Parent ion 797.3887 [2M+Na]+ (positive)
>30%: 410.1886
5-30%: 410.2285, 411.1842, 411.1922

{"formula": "C21H29N3O2S", "instrument": "Bruker timsTOF Pro 2", "collision_energy": "40 eV", "ccs": "276.6"}
